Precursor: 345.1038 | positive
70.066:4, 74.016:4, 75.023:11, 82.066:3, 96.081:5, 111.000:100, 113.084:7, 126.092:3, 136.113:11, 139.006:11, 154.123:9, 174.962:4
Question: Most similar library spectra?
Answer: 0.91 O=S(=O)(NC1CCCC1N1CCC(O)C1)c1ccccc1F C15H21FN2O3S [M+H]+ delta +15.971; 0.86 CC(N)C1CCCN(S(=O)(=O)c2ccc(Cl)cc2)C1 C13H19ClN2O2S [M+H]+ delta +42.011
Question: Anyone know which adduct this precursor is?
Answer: [M+H]+
Question: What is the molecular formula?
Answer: C15H21ClN2O3S
Question: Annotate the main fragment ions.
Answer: 154.123 C9H16NO+; 136.113 C9H14N+; 113.084 C6H11NO+; 111.000 C6H4Cl+; 75.023 C6H3+
Question: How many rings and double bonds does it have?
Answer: 6
Question: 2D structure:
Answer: C1C(O)CCN1C1CCCC1NS(=O)(=O)c1ccccc1Cl
Question: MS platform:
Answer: Bruker timsTOF Pro 2
Question: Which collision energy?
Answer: 60 eV
Question: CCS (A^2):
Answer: 174.0
